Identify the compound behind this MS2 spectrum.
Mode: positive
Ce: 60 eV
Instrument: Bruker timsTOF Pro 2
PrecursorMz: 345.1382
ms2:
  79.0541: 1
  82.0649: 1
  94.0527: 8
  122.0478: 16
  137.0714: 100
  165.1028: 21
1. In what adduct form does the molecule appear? [M+H]+
2. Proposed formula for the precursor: C17H21N4O2S+
3. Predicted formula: C17H20N4O2S
4. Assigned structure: CCn1nc(C(C)C)cc1C(=O)Nc1nc2c(OC)cccc2s1
